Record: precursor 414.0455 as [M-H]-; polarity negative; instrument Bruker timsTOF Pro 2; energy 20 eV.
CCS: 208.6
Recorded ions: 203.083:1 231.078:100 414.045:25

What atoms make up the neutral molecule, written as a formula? C19H18BrN3O3. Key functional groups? amide, lactam, benzene ring, pyridine, aryl bromide. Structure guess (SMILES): O=C(Nc1cnc2c(c1)COCC2)C1CC(=O)N(c2cccc(Br)c2)C1.
